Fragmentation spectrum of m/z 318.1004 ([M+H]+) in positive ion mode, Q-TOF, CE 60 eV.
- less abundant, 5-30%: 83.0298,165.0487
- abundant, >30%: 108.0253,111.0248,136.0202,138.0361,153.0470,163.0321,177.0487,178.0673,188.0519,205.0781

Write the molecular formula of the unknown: C14H12FN5O3. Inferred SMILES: NC(=O)c1noc(C2CCCN2c2nc3cc(F)ccc3o2)n1.
